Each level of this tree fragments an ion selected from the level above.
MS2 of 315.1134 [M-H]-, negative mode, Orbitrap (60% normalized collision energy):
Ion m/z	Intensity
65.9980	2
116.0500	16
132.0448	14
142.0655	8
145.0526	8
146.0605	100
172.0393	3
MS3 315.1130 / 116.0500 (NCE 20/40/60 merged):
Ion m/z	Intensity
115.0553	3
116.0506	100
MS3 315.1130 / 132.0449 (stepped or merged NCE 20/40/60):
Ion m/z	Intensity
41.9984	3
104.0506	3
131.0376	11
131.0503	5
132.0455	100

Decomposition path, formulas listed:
C20H15N2O2-, minus C12H9NO2 gives C8H6N-
C20H15N2O2-, minus C12H9NO gives C8H6NO-
{"formula": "C20H16N2O2", "smiles": "Cc1ccc2onc(CC(=O)Nc3ccc4ccccc4c3)c2c1"}
